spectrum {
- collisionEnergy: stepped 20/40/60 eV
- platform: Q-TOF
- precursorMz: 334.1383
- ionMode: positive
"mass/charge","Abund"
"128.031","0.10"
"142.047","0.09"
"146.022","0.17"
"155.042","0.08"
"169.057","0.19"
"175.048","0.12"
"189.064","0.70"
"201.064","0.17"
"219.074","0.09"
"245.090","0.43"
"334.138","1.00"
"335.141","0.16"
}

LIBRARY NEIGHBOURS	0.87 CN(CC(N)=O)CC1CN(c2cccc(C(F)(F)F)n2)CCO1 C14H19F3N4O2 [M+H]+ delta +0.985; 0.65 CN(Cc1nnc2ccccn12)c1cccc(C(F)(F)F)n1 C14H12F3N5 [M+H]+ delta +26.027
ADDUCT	[M+H]+
FORMULA	C14H18F3N3O3
SMILES	CN(CC(=O)O)CC1CN(c2cccc(C(F)(F)F)n2)CCO1
